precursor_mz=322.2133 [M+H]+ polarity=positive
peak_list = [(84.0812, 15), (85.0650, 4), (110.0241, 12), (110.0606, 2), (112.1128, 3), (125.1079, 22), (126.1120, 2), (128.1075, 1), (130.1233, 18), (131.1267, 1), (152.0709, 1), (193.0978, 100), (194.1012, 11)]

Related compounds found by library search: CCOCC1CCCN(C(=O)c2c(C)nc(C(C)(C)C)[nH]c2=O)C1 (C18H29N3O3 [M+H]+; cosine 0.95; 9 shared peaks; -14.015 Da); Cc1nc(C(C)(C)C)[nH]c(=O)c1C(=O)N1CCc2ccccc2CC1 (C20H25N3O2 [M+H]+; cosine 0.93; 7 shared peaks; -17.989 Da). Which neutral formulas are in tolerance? C17H27N3O3 (+2.4 ppm), C15H29F2N3S (+3.1 ppm), C14H31N3O3S (-8.1 ppm); 14 CHNOPSFCl formulas within 10 ppm. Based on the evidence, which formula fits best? C17H27N3O3. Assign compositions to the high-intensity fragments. 193.0978 C10H13N2O2+; 130.1233 C7H16NO+; 125.1079 C7H13N2+; 85.0650 C5H9O+; 84.0812 C5H10N+. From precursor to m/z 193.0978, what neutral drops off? C7H15NO. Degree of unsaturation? 6. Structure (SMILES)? CCN(CC1CCCO1)C(=O)c1c(C)nc(C(C)(C)C)[nH]c1=O. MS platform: Bruker timsTOF Pro 2. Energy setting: 40 eV. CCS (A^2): 180.1.
